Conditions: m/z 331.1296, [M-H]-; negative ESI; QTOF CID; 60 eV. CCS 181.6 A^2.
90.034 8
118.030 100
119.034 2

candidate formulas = C17H20N2O5 (-1.0 ppm), C13H24F3O4P (+1.3 ppm), C9H22ClFN6O4 (-1.9 ppm), C17H26ClFOS (-2.5 ppm), C12H21ClF4N4 (-6.7 ppm); 61 CHNOPSFCl formulas within 10 ppm
formula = C17H20N2O5
fragments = 118.030 C7H4NO-; 90.034 C6H4N-
smiles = CC(Oc1ccccc1C#N)C(=O)N(CC(=O)O)C1CCOCC1
